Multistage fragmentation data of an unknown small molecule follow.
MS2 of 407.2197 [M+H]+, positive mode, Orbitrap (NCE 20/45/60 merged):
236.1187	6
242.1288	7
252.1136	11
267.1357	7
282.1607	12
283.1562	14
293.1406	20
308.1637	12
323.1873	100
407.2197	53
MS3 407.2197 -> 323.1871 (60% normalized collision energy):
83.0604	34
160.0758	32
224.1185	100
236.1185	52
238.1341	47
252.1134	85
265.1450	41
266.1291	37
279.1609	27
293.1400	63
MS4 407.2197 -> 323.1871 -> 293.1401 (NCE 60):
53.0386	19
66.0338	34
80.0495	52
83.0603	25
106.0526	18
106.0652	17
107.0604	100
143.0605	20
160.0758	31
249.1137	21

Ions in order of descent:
C22H27N6O2+ -(C3H4N2O)-> C19H23N4O+ -(C2H6)-> C17H17N4O+
- Based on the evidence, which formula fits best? C22H26N6O2
- Compound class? Organoheterocyclic compounds > Azoles
- Proposed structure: CCC(Nc1cc(C)nc2c(-c3ccc(OC)cc3C)c(C)nn12)c1nc(C)no1
- Identified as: Verucerfont
